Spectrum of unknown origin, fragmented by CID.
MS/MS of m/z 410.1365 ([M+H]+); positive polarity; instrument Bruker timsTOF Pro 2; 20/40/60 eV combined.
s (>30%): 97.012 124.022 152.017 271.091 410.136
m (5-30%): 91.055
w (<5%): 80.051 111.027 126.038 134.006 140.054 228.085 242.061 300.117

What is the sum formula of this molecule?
C22H23N3OS2
Q: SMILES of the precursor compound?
O=C(NCC(c1ccccc1)N1CCc2sccc2C1)c1scnc1C1CC1
